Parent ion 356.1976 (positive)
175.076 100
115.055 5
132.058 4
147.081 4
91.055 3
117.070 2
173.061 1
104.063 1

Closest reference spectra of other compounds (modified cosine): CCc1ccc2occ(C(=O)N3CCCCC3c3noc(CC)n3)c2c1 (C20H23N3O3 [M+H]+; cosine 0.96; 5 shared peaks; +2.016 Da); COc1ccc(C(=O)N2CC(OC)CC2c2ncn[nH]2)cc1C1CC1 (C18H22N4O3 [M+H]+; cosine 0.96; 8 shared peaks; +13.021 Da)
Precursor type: [M+H]+
Candidate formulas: C20H25N3O3 (+2.1 ppm), C20H28ClF2N (+7.0 ppm), C25H25NO (-9.3 ppm), C16H21N9O (+9.6 ppm); 42 CHNOPSFCl formulas within 10 ppm
Formula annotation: C20H25N3O3
Assign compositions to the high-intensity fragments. 175.076 C11H11O2+, 147.081 C10H11O+, 115.055 C9H7+
Groups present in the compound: amide; methoxy; benzene ring; pyrazole
SMILES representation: c1(C2OCCC2NC(=O)c2ccc(OC)c(C3CC3)c2)cnn(C)c1C
Which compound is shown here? 3-cyclopropyl-N-[(2R,3S)-2-(1,5-dimethyl-1H-pyrazol-4-yl)oxolan-3-yl]-4-methoxybenzamide
MS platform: Bruker timsTOF Pro 2
Collision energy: 40 eV
Collision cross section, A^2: 197.1
